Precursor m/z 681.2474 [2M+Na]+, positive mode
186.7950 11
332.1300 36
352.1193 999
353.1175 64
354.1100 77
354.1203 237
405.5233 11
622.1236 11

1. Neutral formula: C18H20ClN3O
2. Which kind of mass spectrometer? Bruker timsTOF Pro 2
3. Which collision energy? 20/40/60 eV combined
4. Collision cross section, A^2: 235.1
